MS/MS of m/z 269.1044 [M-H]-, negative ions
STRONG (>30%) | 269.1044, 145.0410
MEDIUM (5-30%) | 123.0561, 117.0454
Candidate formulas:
C14H14N4O2 (0.0 ppm), C11H23FO2S2 (-2.5 ppm), C9H15ClN8 (+3.2 ppm), C10H22O6S (-7.5 ppm), C6H19ClN8S (-9.3 ppm); 24 CHNOPSFCl formulas within 10 ppm
What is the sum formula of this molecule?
C14H14N4O2
Suggested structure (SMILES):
Cn1ccc(C(=O)NCc2ccc3[nH]c(=O)[nH]c3c2)c1
Instrument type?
Bruker timsTOF Pro 2
Which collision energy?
stepped 20/40/60 eV
Collision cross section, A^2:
175.8
